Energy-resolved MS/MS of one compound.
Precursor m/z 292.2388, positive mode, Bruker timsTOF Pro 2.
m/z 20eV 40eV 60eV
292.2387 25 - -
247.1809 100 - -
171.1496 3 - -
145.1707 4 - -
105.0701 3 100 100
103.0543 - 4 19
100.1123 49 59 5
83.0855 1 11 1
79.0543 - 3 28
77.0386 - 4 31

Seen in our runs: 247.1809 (C15H23N2O+) tops the low-energy scan, 105.0701 (C8H9+) tops the high-energy scan.
{"adduct": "[M+H]+", "fragments": "247.1809 C15H23N2O+, 105.0701 C8H9+, 103.0543 C8H7+, 100.1123 C6H14N+, 83.0855 C6H11+, 79.0543 C6H7+, 77.0386 C6H5+", "formula": "C17H29N3O", "smiles": "CCC(CC)(CNC(=O)NCc1ccc(C)cc1)N(C)C"}
